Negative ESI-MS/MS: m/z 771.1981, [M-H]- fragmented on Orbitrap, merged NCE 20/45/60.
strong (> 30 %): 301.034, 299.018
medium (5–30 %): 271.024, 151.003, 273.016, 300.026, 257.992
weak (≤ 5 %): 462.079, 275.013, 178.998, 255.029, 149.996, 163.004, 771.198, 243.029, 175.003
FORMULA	C33H40O21
FRAGMENTS	462.079 C21H18O12-, 301.034 C15H9O7-, 300.026 C15H8O7-, 299.018 C15H7O7-, 271.024 C14H7O6-, 255.029 C14H7O5-, 151.003 C7H3O4-
CLASS	Flavonoids / Flavonoid glycosides
SMILES	C1(C)OC(Oc2c(-c3ccc(O)c(O)c3)oc3cc(OC4OC(CO)C(O)C(O)C4O)cc(O)c3c2=O)C(O)C(O)C1OC1OC(CO)C(O)C(O)C1O
